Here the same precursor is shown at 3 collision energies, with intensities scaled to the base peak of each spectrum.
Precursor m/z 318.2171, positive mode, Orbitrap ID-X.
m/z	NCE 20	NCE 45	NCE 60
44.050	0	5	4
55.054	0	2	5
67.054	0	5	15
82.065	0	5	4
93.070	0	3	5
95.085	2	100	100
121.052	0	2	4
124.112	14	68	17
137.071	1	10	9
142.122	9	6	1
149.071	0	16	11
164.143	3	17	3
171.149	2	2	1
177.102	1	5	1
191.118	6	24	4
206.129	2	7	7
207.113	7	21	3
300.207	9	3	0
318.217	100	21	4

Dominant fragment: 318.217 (C18H28N3O2+) at low energy, 95.085 (C7H11+) at high energy.
ADDUCT: [M+H]+
FRAGMENTS: 191.118 C11H15N2O+; 164.143 C11H18N+; 149.071 C8H9N2O+; 137.071 C7H9N2O+; 124.112 C8H14N+; 95.085 C7H11+; 67.054 C5H7+
FORMULA: C18H27N3O2
SMILES: O=c1ccc(C2CC2)nn1CC1CN(CC2(O)CCCCC2)C1
